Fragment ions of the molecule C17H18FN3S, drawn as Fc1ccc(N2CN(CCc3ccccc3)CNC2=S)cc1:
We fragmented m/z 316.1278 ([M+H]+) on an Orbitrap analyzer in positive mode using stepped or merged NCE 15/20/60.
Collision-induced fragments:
134.096	999	C9H12N+
105.070	840	C8H9+
183.039	101	C8H8FN2S+
316.128	54	C17H19FN3S+
154.012	43	C7H5FNS+
124.055	33	C7H7FN+
117.070	25	C9H9+
